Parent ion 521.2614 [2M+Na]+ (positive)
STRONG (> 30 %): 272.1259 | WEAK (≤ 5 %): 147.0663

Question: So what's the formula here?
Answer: C14H19NO3
Question: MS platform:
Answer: Bruker timsTOF Pro 2
Question: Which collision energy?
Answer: stepped 20/40/60 eV
Question: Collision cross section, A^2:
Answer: 211.3
